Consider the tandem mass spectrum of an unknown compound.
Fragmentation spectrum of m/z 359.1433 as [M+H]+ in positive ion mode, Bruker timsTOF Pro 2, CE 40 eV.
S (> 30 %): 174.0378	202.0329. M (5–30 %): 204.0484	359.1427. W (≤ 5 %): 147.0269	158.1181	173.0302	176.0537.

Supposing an [M+H]+ ion, M works out to 359.1433 - 1.0073 = 358.1360 Da.
Elemental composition C19H22N2O3S (+2.5 ppm, RDBE 10), picked from 89 formulas within 10 ppm.
MS2 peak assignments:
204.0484 C11H10NOS+, loss of C8H13NO2
202.0329 C11H8NOS+, loss of C8H15NO2
174.0378 C10H8NS+, loss of C9H15NO3
Rough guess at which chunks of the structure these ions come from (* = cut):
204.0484 *C(=O)c1ccc(-c2ccsc2)nc1C
202.0329 *C(=O)c1ccc(-c2ccsc2)nc1C
174.0378 *c1ccc(-c2ccsc2)nc1C
This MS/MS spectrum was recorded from Cc1nc(-c2ccsc2)ccc1C(=O)N1CCCC(CCC(=O)O)C1, which has the formula C19H22N2O3S.
